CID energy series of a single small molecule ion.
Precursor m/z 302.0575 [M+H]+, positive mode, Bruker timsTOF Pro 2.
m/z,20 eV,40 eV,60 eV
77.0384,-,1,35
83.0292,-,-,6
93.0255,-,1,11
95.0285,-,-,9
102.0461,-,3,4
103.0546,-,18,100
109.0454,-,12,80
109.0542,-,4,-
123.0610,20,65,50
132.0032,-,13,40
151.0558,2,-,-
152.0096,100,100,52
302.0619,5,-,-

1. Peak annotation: 132.0032 C3H3FN3S+; 103.0546 C8H7+; 77.0384 C6H5+
2. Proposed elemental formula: C12H10F3N3OS
3. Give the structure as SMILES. O=C(CCc1ccccc1F)Nc1nnc(C(F)F)s1
